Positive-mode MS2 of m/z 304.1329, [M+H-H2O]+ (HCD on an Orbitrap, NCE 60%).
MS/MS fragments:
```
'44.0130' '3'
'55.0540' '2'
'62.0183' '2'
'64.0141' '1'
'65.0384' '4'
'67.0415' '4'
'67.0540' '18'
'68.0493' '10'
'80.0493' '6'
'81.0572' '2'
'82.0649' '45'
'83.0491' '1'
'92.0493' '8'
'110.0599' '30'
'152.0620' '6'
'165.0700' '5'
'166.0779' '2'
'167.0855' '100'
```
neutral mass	321.1365
precursor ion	C20H18NO2+
fragments	167.0855 C13H11+; 110.0599 C6H8NO+; 82.0649 C5H8N+; 68.0493 C4H6N+; 67.0540 C5H7+
formula	C20H19NO3
rdbe	12
groups	amide; alcohol; benzene ring; furan
smiles	O=C(Cc1ccc(-c2ccccc2)cc1)NCC(O)c1ccoc1
